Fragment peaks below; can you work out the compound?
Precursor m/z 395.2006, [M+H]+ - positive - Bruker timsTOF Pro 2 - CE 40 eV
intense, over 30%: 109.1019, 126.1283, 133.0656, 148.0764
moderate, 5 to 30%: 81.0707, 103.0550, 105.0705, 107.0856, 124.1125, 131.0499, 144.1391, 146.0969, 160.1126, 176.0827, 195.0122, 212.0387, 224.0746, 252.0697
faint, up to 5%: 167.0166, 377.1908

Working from [M+H]+: M = 395.2006 - 1.0073 = 394.1933 Da.
Accurate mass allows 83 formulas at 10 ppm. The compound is C20H30N2O4S (+1.8 ppm, 7 rings plus double bonds).
Given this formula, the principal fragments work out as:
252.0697 C12H14NO3S+, loss of C8H17NO
195.0122 C9H7O3S+, loss of C11H24N2O
148.0764 C9H10NO+, loss of C11H21NO3S
144.1391 C8H18NO+, loss of C12H13NO3S
133.0656 C9H9O+, loss of C11H22N2O3S
126.1283 C8H16N+, loss of C12H15NO4S
109.1019 C8H13+, loss of C12H18N2O4S
The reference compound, O=C(CCc1ccc(S(=O)(=O)NC2CC2)cc1)NCC1(CO)CCCCC1, has the formula C20H30N2O4S.
